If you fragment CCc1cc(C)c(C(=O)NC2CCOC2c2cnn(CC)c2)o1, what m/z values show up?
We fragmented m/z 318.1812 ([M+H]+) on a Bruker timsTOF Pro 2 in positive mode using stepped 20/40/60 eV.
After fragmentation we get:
| m/z | rel. int. | ion |
|---|---|---|
| 137.060 | 100 | C8H9O2+ |
| 164.119 | 10 | C9H14N3+ |
| 222.113 | 8 | C12H16NO3+ |
| 318.182 | 5 | C17H24N3O3+ |
| 300.171 | 5 | C17H22N3O2+ |
| 79.055 | 4 | C6H7+ |
| 122.037 | 3 |  |
| 165.103 | 3 | C9H13N2O+ |
| 81.070 | 3 | C6H9+ |
| 94.042 | 3 |  |
| 244.145 | 3 | C14H18N3O+ |
| 208.108 | 2 | C10H14N3O2+ |
